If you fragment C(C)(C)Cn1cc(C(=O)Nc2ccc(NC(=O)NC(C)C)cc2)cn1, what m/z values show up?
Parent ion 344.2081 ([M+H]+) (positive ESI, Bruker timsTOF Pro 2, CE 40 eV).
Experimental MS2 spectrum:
**DOMINANT, above 30% of base peak** 95.0247 [C4H3N2O+] / 151.0873 [C8H11N2O+]
**INTERMEDIATE, 5-30%** 69.0450 [C3H5N2+] / 107.0611 [C6H7N2+] / 203.0932 [C10H11N4O+] / 229.0722 [C11H9N4O2+] / 285.1351 [C15H17N4O2+]
**MINOR, below 5%** 109.0768 [C6H9N2+] / 125.1080 [C7H13N2+] / 135.0561 [C7H7N2O+] / 159.0562 [C9H7N2O+] / 186.0665 [C10H8N3O+] / 259.1549 [C14H19N4O+]
